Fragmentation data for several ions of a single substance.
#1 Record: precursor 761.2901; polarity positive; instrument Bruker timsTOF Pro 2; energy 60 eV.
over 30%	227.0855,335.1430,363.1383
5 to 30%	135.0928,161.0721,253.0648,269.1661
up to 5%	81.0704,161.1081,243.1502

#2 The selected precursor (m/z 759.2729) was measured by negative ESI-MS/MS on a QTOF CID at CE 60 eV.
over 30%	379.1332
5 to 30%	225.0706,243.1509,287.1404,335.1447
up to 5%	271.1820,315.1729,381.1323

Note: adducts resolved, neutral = 380.1414 from 761.2901 as [2M+H]+, 380.1401 from 759.2729 as [2M-H]-.
Formula	C18H24N2O5S
Fragments	from the [2M-H]- precursor, 379.1332 C18H23N2O5S-, 287.1404 C16H19N2O3-, 243.1509 C15H19N2O-, 225.0706 C10H13N2O2S-
Smiles	Cc1ccc(NC(=O)C2CCCC(C(=O)O)C2)cc1N1CCCS1(=O)=O
